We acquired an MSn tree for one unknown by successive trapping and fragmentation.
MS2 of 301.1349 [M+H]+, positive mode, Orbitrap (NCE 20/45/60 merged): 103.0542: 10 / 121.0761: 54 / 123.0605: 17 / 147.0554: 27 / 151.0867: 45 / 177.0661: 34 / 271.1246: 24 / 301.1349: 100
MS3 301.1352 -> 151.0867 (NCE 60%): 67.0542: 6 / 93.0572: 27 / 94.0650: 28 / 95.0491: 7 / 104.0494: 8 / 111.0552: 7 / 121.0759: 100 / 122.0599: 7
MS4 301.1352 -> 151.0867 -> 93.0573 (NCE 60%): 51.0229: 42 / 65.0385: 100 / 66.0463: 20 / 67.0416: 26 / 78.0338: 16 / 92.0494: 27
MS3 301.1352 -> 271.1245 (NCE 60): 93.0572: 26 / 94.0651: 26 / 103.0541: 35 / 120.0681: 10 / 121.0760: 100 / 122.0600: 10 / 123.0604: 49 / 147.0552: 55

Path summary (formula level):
C17H18FN2O2+ -(C9H7FO)-> C8H11N2O+ -(C2H4NO)-> C6H7N+
C17H18FN2O2+ -(CH2O)-> C16H16FN2O+
{"formula": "C17H17FN2O2", "smiles": "CC(C(=O)Nc1cnc2c(c1)COCC2)c1cccc(F)c1"}
